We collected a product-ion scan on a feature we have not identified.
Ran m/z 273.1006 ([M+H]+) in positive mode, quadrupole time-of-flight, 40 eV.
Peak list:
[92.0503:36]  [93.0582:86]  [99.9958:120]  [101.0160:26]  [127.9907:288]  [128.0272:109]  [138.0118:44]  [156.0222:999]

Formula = C12H17ClN2O3
Groups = carboxylic acid; amide; aryl chloride
Smiles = CCn1cc(Cl)cc1C(=O)NC(C(=O)O)C(C)C
